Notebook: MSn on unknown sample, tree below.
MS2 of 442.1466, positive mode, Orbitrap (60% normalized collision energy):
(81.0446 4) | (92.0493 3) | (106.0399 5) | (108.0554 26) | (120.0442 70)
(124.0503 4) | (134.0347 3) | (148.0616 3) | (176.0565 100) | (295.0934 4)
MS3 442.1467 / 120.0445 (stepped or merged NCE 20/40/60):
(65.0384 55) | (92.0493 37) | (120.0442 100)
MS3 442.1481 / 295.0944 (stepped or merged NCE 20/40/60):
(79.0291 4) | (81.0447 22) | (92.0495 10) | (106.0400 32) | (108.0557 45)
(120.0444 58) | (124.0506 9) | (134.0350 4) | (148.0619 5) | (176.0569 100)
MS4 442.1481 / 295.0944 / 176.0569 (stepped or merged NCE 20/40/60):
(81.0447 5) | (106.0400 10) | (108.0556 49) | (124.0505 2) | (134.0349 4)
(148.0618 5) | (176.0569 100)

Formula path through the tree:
C19H20N7O6+, minus C12H14N6O5 gives C7H6NO+
C19H20N7O6+, minus C5H9NO4 gives C14H11N6O2+, minus C7H5NO gives C7H6N5O+
{"adduct": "[M+H]+", "formula": "C19H19N7O6", "class": "Organic acids and derivatives > Carboxylic acids and derivatives > Amino acids, peptides, and analogues", "name": "2-((4-((2-Amino-4-Oxo-1H-Pteridin-6-Yl)Methylamino)Benzoyl)Amino)Pentanedioic Acid", "smiles": "Nc1nc(=O)c2nc(CNc3ccc(C(=O)NC(CCC(=O)O)C(=O)O)cc3)cnc2[nH]1", "reported_from": "Arabidopsis thaliana, Angelica sinensis and 3 more"}
